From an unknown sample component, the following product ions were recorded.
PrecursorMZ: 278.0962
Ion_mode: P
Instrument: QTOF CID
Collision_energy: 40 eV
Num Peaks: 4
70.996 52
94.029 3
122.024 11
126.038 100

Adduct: [M+H]+
Neutral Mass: 277.0885
Precursor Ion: C13H16N3O2S+
Fragments: 126.038 C6H8NS+; 122.024 C6H4NO2+; 94.029 C5H4NO+
Formula: C13H15N3O2S
Smiles: CCc1nc(CN(C)C(=O)c2cccnc2O)cs1
